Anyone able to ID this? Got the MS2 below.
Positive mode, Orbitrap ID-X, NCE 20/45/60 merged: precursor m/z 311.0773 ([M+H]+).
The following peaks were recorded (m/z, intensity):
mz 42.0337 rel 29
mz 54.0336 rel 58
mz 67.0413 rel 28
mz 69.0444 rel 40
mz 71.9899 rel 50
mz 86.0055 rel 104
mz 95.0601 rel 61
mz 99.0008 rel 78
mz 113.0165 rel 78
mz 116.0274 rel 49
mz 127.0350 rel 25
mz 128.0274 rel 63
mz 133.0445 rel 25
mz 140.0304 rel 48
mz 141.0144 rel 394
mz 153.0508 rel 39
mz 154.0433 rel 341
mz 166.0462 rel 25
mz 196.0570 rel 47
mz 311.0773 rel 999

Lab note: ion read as [M+H]+, so M = 311.0773 - 1.0073 = 310.0700 Da.
formula_candidates=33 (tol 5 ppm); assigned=C13H12F2N4OS; error=+0.1 ppm; rdbe=9
Explained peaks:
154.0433 C6H8N3S+, loss of C7H5F2NO
141.0144 C7H3F2O+, loss of C6H10N4S
128.0274 C4H6N3S+, loss of C9H7F2NO
113.0165 C4H5N2S+, loss of C9H8F2N2O
99.0008 C3H3N2S+, loss of C10H10F2N2O
Pieces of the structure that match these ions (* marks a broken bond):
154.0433 *C1CN(c2nnc(C)s2)C1
141.0144 *C(=O)c1c(F)cccc1F
99.0008 *c1nnc(C)s1
The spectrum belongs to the C13H12F2N4OS compound n1nc(N2CC(NC(=O)c3c(F)cccc3F)C2)sc1C.
